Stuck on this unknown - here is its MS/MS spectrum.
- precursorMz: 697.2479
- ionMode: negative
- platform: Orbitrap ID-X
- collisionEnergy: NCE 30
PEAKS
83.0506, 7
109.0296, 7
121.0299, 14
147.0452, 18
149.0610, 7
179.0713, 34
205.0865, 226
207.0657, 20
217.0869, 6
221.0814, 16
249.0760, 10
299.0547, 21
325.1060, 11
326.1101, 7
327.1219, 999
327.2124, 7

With [M-H]- as the ion type, we get M = 697.2479 + 1.0073 = 698.2552.
Formula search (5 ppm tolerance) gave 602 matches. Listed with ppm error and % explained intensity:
C38H36F2N4O7 0.0 ppm, 100%
C36H44ClF4O5P +0.1 ppm, 100%
C35H39N8O4PS -0.1 ppm, 100%
C34H41F3O12 +0.2 ppm, 100%
C36H42O14 -3.3 ppm, 98%
Candidate C36H42O14 preferred (-3.3 ppm, RDBE 16); candidates such as C34H41F3O12 achieve the same coverage only with more heteroatom kinds.
Major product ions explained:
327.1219 C19H19O5-, loss of C17H22O9
205.0865 C12H13O3-, loss of C24H28O11
179.0713 C10H11O3-, loss of C26H30O11
Fragment-to-structure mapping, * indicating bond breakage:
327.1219 *C(CCc1ccc(O)c(O)c1)CC(=O)CCc1ccc(O)c(O)c1
179.0713 *CC(=O)CCc1ccc(O)c(O)c1
Everything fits COc1ccc(C=CC(=O)OCC2OC(OC(CCc3ccc(O)c(O)c3)CC(=O)CCc3ccc(O)c(O)c3)C(O)C(O)C2O)cc1OC, a C36H42O14 molecule.
